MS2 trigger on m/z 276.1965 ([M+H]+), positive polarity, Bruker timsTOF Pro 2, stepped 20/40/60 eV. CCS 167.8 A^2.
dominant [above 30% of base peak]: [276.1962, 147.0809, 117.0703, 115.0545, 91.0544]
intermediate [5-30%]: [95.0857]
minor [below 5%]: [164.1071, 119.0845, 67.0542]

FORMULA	C17H25NO2
SMILES	OCCC1CCCC1NCc1cccc2c1CCOC2
